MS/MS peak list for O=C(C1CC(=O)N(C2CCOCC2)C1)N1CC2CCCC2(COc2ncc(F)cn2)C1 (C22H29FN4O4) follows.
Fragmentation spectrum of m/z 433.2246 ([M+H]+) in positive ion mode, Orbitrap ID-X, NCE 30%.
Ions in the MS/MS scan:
320.141 100 C16H19FN3O3+
124.112 50 C8H14N+
433.225 47 C22H30FN4O4+
114.091 38 C6H12NO+
319.202 33 C18H27N2O3+
235.145 24 C13H19N2O2+
152.107 13 C9H14NO+
206.118 13 C12H16NO2+
